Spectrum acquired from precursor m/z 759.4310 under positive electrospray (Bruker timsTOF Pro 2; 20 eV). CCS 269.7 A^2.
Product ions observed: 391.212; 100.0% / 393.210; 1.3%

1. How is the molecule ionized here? [2M+Na]+
2. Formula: C21H28N4O2
3. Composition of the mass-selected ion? C42H56N8NaO4+
